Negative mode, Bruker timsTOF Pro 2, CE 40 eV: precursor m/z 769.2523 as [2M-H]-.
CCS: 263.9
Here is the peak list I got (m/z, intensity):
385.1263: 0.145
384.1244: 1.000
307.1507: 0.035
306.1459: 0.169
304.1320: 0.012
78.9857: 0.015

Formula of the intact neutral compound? C16H23N3O6S
Inferred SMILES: CS(=O)(=O)N(CC(=O)O)CC1CN(C(=O)CCc2ccncc2)CCO1
Compound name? 2-[N-({4-[3-(pyridin-4-yl)propanoyl]morpholin-2-yl}methyl)methanesulfonamido]acetic acid
